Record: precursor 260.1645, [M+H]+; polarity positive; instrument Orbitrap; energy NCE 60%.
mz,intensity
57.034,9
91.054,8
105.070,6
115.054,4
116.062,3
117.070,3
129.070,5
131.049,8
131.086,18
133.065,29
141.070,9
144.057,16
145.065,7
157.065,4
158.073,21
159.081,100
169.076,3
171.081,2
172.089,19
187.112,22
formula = C16H21NO2
groups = amide; benzene ring
smiles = CCC(=O)NCCC1CCc2ccc3c(c21)CCO3
name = Ramelteon
